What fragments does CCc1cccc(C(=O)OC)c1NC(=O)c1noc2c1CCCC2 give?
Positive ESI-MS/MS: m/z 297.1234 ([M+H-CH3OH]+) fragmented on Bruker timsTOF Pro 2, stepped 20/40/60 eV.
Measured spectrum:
strong (>30%): 297.1240
medium (5-30%): 176.0711 174.0558 158.0608 156.0460 130.0656 128.0499 118.0654 103.0544 91.0544 77.0386
weak (<5%): 225.1033 181.0782 148.0762 122.0606 117.0575 104.0513 101.0388 94.0653
